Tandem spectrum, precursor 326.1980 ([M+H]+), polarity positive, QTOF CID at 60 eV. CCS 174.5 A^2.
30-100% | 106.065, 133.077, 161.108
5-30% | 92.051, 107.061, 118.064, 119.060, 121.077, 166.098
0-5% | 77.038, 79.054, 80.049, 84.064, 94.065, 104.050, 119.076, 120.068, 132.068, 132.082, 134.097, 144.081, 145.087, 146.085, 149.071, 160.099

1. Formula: C18H23N5O
2. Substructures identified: amide, pyridine, pyrrolidine, imidazole
3. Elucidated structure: O=C(NCc1ccc(N2CCCC2)nc1)C1CCn2cncc2C1
